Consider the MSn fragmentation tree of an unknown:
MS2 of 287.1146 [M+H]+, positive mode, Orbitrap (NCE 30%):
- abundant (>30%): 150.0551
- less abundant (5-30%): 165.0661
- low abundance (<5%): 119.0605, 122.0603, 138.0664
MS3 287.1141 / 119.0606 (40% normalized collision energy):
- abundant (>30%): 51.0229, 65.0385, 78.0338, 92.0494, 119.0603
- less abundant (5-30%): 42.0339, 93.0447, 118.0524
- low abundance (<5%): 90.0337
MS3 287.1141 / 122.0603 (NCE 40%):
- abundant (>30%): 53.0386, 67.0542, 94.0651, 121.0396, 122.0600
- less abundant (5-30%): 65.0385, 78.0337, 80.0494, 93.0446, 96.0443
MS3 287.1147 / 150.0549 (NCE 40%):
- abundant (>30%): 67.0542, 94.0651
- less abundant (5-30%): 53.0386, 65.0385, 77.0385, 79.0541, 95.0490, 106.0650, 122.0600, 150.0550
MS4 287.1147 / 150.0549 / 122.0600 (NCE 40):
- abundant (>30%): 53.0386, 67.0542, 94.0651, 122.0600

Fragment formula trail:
C14H15N4O3+, minus C7H8N2O3 gives C7H7N2+
C14H15N4O3+, minus C7H7N3O2 gives C7H8NO+
C14H15N4O3+, minus C6H7N3O gives C8H8NO2+, minus CO gives C7H8NO+
Question: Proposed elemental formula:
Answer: C14H14N4O3
Question: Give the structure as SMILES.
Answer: Cc1ncc(CO)c(C=NNC(=O)c2ccncc2)c1O
Question: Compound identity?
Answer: Pyridoxal isonicotinoyl hydrazone
